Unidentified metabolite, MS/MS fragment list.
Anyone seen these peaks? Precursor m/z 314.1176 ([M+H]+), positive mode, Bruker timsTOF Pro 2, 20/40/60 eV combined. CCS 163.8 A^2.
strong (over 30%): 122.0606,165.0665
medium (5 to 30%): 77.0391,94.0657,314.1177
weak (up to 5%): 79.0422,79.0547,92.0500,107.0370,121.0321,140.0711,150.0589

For [M+H]+ the neutral molecule weighs 314.1176 - 1.0073 = 313.1103.
Mass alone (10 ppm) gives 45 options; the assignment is C13H19N3O4S, error +2.2 ppm, RDBE 6.
Which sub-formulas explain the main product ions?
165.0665 C8H9N2O2+, loss of C5H11NO2S
122.0606 C7H8NO+, loss of C6H12N2O3S
107.0370 C6H5NO+, loss of C7H15N2O3S
94.0657 C6H8N+, loss of C7H12N2O4S
77.0391 C6H5+, loss of C7H15N3O4S
Substructures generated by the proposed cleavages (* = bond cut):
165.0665 *C(=O)NCc1cccc(OC)n1
122.0606 *Cc1cccc(OC)n1
107.0370 *c1cccc(OC)n1
94.0657 *Cc1cccc(*)n1
In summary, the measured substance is COc1cccc(CNC(=O)N2CCCS(=O)(=O)CC2)n1, of composition C13H19N3O4S.
